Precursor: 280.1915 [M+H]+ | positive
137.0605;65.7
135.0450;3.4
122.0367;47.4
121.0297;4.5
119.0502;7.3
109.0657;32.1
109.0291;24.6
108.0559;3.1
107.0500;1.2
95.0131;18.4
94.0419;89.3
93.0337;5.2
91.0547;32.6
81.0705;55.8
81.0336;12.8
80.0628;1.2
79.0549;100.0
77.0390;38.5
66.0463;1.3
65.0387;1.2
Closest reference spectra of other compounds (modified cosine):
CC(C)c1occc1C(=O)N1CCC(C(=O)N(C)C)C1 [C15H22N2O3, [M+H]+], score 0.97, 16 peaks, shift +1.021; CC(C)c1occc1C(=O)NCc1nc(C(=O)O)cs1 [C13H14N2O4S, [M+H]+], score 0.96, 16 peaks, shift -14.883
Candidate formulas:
C13H26FNO4 (-1.3 ppm), C16H25NO3 (+2.8 ppm), C14H27F2NS (+3.6 ppm), C11H26ClN5O (+5.9 ppm), C14H22FN5 (-6.1 ppm); 9 CHNOPSFCl formulas within 10 ppm
Molecular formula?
C16H25NO3
Compound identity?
4-(methoxymethyl)-1-[2-(propan-2-yl)furan-3-carbonyl]azepane
Structural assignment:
COCC1CCCN(C(=O)c2ccoc2C(C)C)CC1
Which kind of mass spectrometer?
Bruker timsTOF Pro 2
Collision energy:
60 eV
Collision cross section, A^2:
165.2
